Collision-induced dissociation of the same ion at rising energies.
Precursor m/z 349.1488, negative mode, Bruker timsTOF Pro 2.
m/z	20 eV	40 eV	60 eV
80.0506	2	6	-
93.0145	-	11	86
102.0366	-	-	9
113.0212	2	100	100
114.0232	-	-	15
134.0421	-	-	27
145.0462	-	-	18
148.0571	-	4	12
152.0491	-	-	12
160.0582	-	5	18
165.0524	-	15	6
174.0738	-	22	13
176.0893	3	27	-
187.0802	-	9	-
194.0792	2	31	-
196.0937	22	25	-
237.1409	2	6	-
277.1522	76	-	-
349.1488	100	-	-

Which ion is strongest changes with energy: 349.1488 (C17H19F2N4O2-) at the low end, 113.0212 (C6H3F2-) at the high end.
ADDUCT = [M-H]-
FORMULA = C17H20F2N4O2
NAME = 2-(4-{2-[4-(2,3-difluorophenyl)piperidin-1-yl]ethyl}-1H-1,2,3-triazol-1-yl)acetic acid
SMILES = O=C(O)Cn1cc(CCN2CCC(c3cccc(F)c3F)CC2)nn1
